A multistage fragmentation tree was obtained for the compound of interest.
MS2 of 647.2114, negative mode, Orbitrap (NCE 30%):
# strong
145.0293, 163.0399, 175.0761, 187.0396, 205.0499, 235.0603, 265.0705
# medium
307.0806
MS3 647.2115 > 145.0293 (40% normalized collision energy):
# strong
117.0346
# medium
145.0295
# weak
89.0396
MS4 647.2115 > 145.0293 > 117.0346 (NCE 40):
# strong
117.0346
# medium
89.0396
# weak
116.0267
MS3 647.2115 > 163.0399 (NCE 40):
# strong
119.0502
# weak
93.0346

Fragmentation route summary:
C35H35O12- -(C26H30O10)-> C9H5O2- -(CO)-> C8H5O-
C35H35O12- -(C26H28O9)-> C9H7O3-
{"adduct": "[M-H]-", "formula": "C35H36O12", "name": "feroxin B", "smiles": "CC1CC(OC2OC(COC(=O)C=Cc3ccc(O)cc3)C(OC(=O)C=Cc3ccc(O)cc3)C(O)C2O)Cc2cc(O)cc(O)c21"}
